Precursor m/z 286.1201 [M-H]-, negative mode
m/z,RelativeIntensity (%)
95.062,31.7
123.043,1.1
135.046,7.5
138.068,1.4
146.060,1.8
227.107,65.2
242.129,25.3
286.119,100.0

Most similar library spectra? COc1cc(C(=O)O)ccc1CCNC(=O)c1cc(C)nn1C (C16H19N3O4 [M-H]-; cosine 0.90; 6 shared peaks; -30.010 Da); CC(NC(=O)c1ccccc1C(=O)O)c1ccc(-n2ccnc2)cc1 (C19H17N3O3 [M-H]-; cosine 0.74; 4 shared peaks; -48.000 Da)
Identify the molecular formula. C15H17N3O3
Can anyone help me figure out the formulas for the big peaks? 242.129 C14H16N3O-; 135.046 C8H7O2-; 95.062 C5H7N2-
In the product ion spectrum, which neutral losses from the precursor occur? CO2 (carbon dioxide) to 242.129
Best-matching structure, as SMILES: Cc1cc(C(=O)NCCc2ccc(C(=O)O)cc2)n(C)n1
Instrument: Bruker timsTOF Pro 2
CE: 20 eV
CCS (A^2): 177.7
